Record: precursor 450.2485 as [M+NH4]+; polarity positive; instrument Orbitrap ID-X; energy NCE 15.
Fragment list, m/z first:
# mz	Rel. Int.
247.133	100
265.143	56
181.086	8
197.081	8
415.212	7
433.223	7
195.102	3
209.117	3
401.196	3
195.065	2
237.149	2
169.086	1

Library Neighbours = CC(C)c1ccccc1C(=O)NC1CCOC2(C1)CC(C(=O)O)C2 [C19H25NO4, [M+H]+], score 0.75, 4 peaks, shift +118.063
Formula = C24H32O7
Fragments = 415.212 C24H31O6+; 265.143 C15H21O4+; 247.133 C15H19O3+; 197.081 C10H13O4+; 181.086 C10H13O3+
Class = Tetrahydrofuran lignans
Groups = methoxy, benzene ring
Name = (2R,3R,4R,5R)-3,4-dimethyl-2,5-bis(3,4,5-trimethoxyphenyl)oxolane
Smiles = COc1cc(C2OC(c3cc(OC)c(OC)c(OC)c3)C(C)C2C)cc(OC)c1OC
